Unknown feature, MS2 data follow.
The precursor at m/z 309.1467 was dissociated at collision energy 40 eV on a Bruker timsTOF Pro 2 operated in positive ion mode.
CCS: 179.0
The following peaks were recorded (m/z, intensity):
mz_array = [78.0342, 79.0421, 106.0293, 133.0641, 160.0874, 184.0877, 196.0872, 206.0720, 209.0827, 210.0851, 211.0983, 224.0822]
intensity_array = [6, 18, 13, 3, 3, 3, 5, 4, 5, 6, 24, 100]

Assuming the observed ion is [M+H]+, M is 309.1467 - 1.0073 = 308.1394 Da.
Note: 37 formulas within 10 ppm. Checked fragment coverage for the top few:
C13H25FN2OS2 +0.6 ppm, 80%
C16H16N6O +2.8 ppm, 97%
C12H21FN2O6 +3.4 ppm, 92%
C12H24N2O5S -3.8 ppm, 84%
C11H16F4N6 +7.0 ppm, 94%
Note: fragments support C16H16N6O best. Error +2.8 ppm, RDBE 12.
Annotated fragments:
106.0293 C6H4NO+, loss of C10H13N5
79.0421 C5H5N+, loss of C11H12N5O
78.0342 C5H4N+, loss of C11H13N5O
Explained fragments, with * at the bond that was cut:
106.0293 *C(=O)c1ccncc1
79.0421 *c1ccncc1
78.0342 *c1ccncc1
Best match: CC(C)n1nnnc1-c1ccccc1NC(=O)c1ccncc1 [C16H16N6O]
